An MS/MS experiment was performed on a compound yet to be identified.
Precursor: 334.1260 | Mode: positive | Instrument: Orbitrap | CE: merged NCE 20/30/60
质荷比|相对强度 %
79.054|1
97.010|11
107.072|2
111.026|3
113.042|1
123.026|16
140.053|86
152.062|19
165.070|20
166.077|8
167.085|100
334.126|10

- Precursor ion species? [M+H-H2O]+
- If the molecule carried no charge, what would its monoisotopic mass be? 351.1293
- From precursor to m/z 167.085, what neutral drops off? C8H9NOS
- Elemental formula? C21H21NO2S
- Anyone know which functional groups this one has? amide, alcohol, benzene ring, thiophene
- Annotation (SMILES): OC(CNC(=O)C(c1ccccc1)c1ccccc1)c1sccc1C
